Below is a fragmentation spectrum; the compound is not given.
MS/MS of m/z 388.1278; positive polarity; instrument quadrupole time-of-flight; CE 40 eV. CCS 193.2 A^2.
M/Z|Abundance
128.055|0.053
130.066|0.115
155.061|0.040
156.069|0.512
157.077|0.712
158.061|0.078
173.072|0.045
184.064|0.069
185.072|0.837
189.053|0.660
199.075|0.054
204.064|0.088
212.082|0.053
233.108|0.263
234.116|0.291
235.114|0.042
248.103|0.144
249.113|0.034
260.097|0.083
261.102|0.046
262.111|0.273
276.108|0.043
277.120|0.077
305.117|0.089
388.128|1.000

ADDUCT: [M+H]+
FORMULA: C20H16F3N3O2
SMILES: c1cccc(-c2cc(C(=O)NCc3cccc(OCC(F)(F)F)c3)cnn2)c1
